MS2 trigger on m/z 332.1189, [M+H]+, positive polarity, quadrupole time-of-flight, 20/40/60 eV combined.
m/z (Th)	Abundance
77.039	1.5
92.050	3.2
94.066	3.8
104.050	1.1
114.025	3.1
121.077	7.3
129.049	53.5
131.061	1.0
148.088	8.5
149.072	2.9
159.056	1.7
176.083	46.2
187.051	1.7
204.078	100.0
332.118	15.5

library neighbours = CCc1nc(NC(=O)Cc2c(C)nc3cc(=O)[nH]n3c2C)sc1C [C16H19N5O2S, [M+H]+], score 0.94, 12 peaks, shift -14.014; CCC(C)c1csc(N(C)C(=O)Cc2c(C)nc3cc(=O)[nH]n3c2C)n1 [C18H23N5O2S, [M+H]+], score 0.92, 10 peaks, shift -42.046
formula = C15H17N5O2S
rdbe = 10
groups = amide, pyrazole, thiazole, pyrimidine
name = 2-{5,7-dimethyl-2-oxo-1H,2H-pyrazolo[1,5-a]pyrimidin-6-yl}-N-(4-ethyl-1,3-thiazol-2-yl)acetamide
smiles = CCc1csc(NC(=O)Cc2c(C)nc3cc(=O)[nH]n3c2C)n1
